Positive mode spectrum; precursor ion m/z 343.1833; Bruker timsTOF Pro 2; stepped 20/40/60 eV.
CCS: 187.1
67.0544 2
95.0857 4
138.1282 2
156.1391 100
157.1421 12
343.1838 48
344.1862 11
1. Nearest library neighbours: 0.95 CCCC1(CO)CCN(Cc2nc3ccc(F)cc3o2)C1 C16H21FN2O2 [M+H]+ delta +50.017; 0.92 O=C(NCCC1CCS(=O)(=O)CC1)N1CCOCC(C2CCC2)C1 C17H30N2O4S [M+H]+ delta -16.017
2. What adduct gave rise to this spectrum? [M+H]+
3. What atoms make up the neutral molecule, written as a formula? C17H24F2N2O3
4. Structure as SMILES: CC(C(=O)Nc1ccc(OC(F)F)cc1)N1CCCC(CCO)C1
